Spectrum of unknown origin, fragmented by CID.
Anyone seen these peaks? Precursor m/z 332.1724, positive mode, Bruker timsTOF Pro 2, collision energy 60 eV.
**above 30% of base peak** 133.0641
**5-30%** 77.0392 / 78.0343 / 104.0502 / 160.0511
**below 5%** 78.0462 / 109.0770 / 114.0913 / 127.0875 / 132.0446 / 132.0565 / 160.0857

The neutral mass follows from [M+H]+ as 332.1724 - 1.0073 = 331.1651 Da.
formula_candidates=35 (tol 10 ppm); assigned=C16H21N5O3; error=+2.1 ppm; rdbe=9
Fragment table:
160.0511 C8H6N3O+, loss of C8H16N2O2
104.0502 C7H6N+, loss of C9H16N4O3
78.0462 C6H6+, loss of C10H16N5O3
78.0343 C5H4N+, loss of C11H18N4O3
77.0392 C6H5+, loss of C10H17N5O3; phenyl
Bond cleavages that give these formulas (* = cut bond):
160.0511 *C(=O)c1ccc2nnn(C)c2c1
Output: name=2-(methoxymethyl)-N-methyl-1-(1-methyl-1H-1,2,3-benzotriazole-6-carbonyl)pyrrolidine-2-carboxamide; formula=C16H21N5O3; smiles=C1(COC)(C(=O)NC)CCCN1C(=O)c1ccc2nnn(C)c2c1
